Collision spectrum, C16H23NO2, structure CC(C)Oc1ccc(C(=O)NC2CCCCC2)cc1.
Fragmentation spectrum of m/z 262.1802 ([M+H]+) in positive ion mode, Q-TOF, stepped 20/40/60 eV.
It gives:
       m/z  intensity assignment
   262.181        999 C16H24NO2+
   121.029        660    C7H5O2+
   138.056        411   C7H8NO2+
   180.103        298 C10H14NO2+
   220.134        175 C13H18NO2+
    95.050        136     C6H7O+
    93.034         98     C6H5O+
    77.039         71      C6H5+
